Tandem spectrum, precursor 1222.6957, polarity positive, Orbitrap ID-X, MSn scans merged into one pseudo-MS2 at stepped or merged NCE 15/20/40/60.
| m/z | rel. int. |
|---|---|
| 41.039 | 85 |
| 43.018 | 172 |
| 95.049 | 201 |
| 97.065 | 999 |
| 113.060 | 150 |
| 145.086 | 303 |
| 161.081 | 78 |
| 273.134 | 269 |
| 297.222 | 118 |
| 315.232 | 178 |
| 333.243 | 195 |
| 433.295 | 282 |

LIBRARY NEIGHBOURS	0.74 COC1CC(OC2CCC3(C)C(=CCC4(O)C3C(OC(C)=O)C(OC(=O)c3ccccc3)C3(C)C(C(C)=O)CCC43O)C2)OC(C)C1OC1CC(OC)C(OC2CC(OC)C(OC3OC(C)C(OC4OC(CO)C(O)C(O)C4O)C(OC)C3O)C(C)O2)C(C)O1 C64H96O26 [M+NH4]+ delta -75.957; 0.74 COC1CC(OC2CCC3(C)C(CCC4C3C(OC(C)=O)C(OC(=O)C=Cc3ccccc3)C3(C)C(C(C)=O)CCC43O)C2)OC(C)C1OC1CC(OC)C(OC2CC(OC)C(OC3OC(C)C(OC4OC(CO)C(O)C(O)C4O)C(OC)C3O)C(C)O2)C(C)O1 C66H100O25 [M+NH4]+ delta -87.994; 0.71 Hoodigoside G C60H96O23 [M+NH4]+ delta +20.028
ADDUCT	[M+NH4]+
FORMULA	C60H100O24
FRAGMENTS	433.295 C26H41O5+, 333.243 C21H33O3+, 97.065 C6H9O+
SMILES	CC=C(C)C(=O)OC(C)C1CCC2(O)C3CCC4CC(OC5CC(OC)C(OC6CC(OC)C(OC7CC(OC)C(OC8OC(C)C(OC9OC(CO)C(O)C(O)C9O)C(OC)C8O)C(C)O7)C(C)O6)C(C)O5)CCC4(C)C3C(O)C(O)C12C
